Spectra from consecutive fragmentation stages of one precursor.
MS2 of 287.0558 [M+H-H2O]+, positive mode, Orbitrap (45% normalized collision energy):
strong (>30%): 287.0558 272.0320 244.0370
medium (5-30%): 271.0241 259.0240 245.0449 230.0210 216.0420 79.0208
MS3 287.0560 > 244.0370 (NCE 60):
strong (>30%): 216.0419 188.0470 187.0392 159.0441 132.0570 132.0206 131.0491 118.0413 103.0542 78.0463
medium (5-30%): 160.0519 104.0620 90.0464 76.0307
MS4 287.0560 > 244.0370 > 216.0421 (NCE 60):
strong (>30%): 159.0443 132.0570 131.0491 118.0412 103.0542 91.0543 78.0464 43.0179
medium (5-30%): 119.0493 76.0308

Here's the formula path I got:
C15H11O6+ -(C2H3O)-> C13H8O5+ -(CO)-> C12H8O4+
Based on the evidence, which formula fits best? C15H12O7
Suggested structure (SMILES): COc1cc2oc3c(c(=O)c2c(C(=O)O)c1O)COC(C)=C3
